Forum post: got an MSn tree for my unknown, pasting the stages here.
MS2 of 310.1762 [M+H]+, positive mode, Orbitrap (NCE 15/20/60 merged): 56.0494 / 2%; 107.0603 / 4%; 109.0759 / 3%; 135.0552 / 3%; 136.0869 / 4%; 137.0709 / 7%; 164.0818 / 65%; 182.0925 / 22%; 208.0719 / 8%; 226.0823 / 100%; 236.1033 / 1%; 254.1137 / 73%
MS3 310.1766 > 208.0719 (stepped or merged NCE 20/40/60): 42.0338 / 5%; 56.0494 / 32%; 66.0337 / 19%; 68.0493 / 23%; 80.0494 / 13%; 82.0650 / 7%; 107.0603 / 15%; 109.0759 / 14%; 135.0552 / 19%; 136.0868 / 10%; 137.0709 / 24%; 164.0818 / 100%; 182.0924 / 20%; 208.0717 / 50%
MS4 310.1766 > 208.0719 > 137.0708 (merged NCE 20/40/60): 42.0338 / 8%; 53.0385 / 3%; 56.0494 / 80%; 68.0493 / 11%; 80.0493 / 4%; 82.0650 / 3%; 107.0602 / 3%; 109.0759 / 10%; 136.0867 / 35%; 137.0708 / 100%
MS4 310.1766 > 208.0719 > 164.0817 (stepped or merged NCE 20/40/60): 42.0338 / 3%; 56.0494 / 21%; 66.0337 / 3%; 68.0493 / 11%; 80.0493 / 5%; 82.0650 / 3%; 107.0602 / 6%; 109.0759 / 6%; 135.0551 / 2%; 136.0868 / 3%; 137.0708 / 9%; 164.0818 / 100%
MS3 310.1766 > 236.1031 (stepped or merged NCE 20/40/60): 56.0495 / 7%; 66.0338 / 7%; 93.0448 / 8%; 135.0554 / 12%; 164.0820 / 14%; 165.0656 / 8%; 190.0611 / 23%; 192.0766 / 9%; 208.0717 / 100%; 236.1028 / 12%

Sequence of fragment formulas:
C15H24N3O4+ -(C6H14O)-> C9H10N3O3+ -(C2HNO2)-> C7H9N2O+
C15H24N3O4+ -(C6H14O)-> C9H10N3O3+ -(CO2)-> C8H10N3O+
C15H24N3O4+ -(C4H10O)-> C11H14N3O3+
Q: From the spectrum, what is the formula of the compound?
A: C15H23N3O4
Q: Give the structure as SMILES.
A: CCOC(=O)c1nn(C)c2c1CN(C(=O)OC(C)(C)C)CC2
